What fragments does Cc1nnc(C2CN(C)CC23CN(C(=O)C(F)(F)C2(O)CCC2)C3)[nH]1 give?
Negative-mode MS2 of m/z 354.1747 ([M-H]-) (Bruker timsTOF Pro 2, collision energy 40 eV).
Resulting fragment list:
m/z (Th): 93.016; 94.012; 108.056; 121.046; 177.114; 216.124; 232.121; 284.134
rel_int: 100; 20; 23; 59; 14; 24; 12; 79
annotation: C3H3F2O-; C2H2F2NO-; C5H6N3-; -; C9H13N4-; C11H14N5-; C11H14N5O-; C12H16F2N5O-
CCS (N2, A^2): 177.5
